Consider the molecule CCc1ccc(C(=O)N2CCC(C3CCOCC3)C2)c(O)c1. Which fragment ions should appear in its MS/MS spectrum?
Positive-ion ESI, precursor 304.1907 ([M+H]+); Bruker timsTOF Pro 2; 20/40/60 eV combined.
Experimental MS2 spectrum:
77.039|0.10
91.055|0.08
93.071|0.03
103.055|0.06
134.037|0.03
149.060|1.00
156.139|0.53
304.192|0.70
